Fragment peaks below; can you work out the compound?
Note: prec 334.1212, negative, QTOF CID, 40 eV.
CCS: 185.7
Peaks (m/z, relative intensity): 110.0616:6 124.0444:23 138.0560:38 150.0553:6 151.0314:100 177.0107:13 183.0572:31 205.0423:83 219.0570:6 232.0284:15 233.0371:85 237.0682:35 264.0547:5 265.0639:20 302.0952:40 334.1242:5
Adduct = [M-H]-
Neutral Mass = 335.1281
Precursor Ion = C16H17FN3O4-
Fragments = 302.0952 C15H13FN3O3-, 233.0371 C11H6FN2O3-, 205.0423 C10H6FN2O2-, 151.0314 C7H4FN2O-, 138.0560 C7H8NO2-
Neutral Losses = CH4O (methanol) to 302.0952
Formula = C16H18FN3O4
Rdbe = 9
Groups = amide, lactam, methoxy, carbamate, benzene ring, aryl fluoride
Smiles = COC(=O)Nc1cc(NC(=O)C2CC(=O)N(C3CC3)C2)ccc1F
